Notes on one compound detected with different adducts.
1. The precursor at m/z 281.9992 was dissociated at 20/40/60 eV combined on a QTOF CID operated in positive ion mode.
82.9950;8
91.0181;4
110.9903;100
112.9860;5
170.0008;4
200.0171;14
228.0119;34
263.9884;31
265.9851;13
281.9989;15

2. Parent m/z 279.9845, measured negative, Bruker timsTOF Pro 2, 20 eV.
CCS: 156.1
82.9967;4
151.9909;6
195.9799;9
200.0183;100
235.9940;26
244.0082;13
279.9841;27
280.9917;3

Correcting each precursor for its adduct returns 280.9919 from 281.9992 as [M+H]+; 280.9918 from 279.9845 as [M-H]-.
Question: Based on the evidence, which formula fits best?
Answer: C12H8ClNO3S
Question: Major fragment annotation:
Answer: from the [M+H]+ precursor, 263.9884 C12H7ClNO2S+, 228.0119 C12H6NO2S+, 200.0171 C11H6NOS+, 110.9903 C5H3OS+, 82.9950 C4H3S+
Question: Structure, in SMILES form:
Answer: O=C(O)c1ccc(Cl)c(NC(=O)c2cccs2)c1
Question: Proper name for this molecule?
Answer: 4-chloro-3-(thiophene-2-amido)benzoic acid
